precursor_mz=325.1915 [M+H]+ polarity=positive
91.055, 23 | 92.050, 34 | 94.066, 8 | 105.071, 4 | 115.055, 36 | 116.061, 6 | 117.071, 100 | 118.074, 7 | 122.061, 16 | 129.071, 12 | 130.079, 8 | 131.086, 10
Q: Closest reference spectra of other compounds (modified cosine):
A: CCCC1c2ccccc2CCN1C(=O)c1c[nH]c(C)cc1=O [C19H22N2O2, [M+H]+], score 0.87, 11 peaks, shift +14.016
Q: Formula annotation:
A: C20H24N2O2
Q: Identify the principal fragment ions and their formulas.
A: 131.086 C10H11+; 130.079 C10H10+; 129.071 C10H9+; 122.061 C7H8NO+; 117.071 C9H9+; 115.055 C9H7+; 92.050 C6H6N+; 91.055 C7H7+
Q: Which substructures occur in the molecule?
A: amide, benzene ring, pyridine
Q: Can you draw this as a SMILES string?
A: Cc1cccn(CC(=O)NC2c3ccccc3CCC2(C)C)c1=O
Q: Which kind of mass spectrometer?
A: Bruker timsTOF Pro 2
Q: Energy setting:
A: 60 eV
Q: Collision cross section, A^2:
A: 181.8
